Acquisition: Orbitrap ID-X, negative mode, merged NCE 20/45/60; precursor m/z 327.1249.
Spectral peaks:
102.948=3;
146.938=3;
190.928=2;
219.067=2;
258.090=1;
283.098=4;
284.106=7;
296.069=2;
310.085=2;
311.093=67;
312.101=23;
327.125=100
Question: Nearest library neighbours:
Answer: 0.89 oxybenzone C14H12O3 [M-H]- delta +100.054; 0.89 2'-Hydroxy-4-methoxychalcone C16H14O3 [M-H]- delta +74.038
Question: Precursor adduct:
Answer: [M-H]-
Question: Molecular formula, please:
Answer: C20H16N4O
Question: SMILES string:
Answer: COc1cccc(Nc2cc(C)c(C#N)c3nc4ccccc4n23)c1
